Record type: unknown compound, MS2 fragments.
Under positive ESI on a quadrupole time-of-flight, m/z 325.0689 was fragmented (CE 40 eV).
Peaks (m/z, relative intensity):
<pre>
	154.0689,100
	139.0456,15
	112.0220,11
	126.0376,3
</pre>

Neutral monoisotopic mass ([M+H]+): 325.0689 - 1.0073 = 324.0616 Da
Formula: C14H16N2O3S2, +4.3 ppm, RDBE 8 (one of 98 candidates at 10 ppm).
Proposed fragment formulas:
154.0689 C8H12NS+, loss of C6H5NO3S
139.0456 C7H9NS+, loss of C7H8NO3S
112.0220 C5H6NS+, loss of C9H11NO3S
Give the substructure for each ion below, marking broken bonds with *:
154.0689 *C(C)(CC)c1nc(C)cs1
Spectrum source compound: CCC(C)(NC(=O)c1ccc(C(=O)O)s1)c1nc(C)cs1, C14H16N2O3S2.
The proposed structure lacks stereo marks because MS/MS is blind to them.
